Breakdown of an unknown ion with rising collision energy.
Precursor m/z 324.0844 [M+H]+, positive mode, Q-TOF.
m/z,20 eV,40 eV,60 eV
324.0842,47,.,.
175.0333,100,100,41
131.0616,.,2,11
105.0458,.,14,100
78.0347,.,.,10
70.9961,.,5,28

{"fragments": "175.0333 C9H7N2S+, 78.0347 C5H4N+, 70.9961 C3H3S+", "formula": "C14H17N3O2S2", "smiles": "O=S1(=O)CCCC1CNCc1csc(-c2ccccn2)n1", "name": "2-[({[2-(pyridin-2-yl)-1,3-thiazol-4-yl]methyl}amino)methyl]-1lambda6-thiolane-1,1-dione"}
